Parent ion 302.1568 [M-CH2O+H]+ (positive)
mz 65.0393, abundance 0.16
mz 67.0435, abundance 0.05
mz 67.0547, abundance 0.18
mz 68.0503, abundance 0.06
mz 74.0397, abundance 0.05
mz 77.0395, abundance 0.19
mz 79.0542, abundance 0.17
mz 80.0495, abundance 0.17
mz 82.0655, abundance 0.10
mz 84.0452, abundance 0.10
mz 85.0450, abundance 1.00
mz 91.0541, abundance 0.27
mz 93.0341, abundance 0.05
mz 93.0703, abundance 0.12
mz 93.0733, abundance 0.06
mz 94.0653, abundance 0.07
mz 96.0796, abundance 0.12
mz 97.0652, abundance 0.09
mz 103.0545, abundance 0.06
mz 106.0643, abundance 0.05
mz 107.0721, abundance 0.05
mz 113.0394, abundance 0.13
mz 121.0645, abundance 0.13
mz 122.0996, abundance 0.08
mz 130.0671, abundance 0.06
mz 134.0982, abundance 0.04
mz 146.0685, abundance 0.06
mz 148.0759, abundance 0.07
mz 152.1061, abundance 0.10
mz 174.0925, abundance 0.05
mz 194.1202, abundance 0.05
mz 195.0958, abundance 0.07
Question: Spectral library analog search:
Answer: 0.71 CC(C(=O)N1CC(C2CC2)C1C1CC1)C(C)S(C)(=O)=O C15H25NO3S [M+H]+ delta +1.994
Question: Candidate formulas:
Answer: C9H23F2N7O2S (-0.3 ppm), C16H23F2NO4 (+1.7 ppm), C16H26FNO3S (-5.0 ppm), C10H26ClN5O5 (-6.5 ppm), C22H21NO2 (+8.6 ppm); 38 CHNOPSFCl formulas within 10 ppm
Question: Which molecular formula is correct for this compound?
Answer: C16H23F2NO4
Question: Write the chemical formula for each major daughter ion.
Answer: 91.0541 C7H7+; 85.0450 C5H6F+; 67.0547 C5H7+
Question: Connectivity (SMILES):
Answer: CC(F)(F)C1(C(=O)N2CCC(C3CCC(C(=O)O)O3)CC2)CC1
Question: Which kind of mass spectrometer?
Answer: Bruker timsTOF Pro 2
Question: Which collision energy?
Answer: 60 eV
Question: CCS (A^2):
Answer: 160.1
